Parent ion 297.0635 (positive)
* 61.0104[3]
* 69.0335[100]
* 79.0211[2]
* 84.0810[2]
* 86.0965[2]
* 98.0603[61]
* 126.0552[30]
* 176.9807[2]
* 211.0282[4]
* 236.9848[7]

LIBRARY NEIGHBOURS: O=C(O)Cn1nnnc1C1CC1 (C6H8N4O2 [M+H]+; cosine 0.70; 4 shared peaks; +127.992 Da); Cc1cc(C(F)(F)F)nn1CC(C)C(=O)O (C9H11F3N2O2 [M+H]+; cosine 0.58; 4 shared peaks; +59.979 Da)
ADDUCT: [M+H]+
CANDIDATE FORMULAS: C12H13N2O5P (+0.1 ppm), C11H15ClF2N2OS (+0.2 ppm), C13H13ClN2O4 (-0.5 ppm), C11H9FN4O5 (+1.8 ppm); 28 CHNOPSFCl formulas within 5 ppm
FORMULA: C13H13ClN2O4
PRECURSOR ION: C13H14ClN2O4+
FRAGMENTS: 126.0552 C6H8NO2+, 98.0603 C5H8NO+, 69.0335 C4H5O+
SMILES: O=C(CNC(=O)C1CC1)Nc1ccc(Cl)c(C(=O)O)c1
INSTRUMENT: Orbitrap ID-X
COLLISION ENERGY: stepped or merged NCE 20/30/60
